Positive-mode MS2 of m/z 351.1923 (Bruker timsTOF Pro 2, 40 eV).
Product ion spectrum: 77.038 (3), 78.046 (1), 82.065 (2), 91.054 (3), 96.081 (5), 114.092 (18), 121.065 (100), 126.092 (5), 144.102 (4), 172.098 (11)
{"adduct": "[M+H]+", "neutral_mass": "350.1842", "precursor_ion": "C18H27N2O5+", "fragments": "172.098 C8H14NO3+; 144.102 C7H14NO2+; 126.092 C7H12NO+; 121.065 C8H9O+; 114.092 C6H12NO+; 96.081 C6H10N+", "diagnostic_ions": "121.065 = methoxybenzyl; 91.054 = benzyl/tropylium; 77.038 = phenyl", "formula": "C18H26N2O5", "rdbe": "7", "groups": "carboxylic acid, amide, methoxy, tertiary amine, benzene ring, pyrrolidine", "smiles": "COCC1(C(=O)O)CCCN1CC(=O)N(C)Cc1ccc(OC)cc1"}
